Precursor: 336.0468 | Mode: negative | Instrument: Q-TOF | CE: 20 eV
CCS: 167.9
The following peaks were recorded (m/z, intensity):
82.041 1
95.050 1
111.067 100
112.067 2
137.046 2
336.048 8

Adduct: [M-H]-
Formula: C13H16BrN5O
Smiles: Cc1ccc(Br)c(CNC(=O)NCc2nc(C)n[nH]2)c1
